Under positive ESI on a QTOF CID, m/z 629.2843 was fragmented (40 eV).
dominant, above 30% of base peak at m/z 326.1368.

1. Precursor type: [2M+Na]+
2. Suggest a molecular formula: C17H21NO4
3. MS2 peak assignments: 326.1368 C17H21NNaO4+
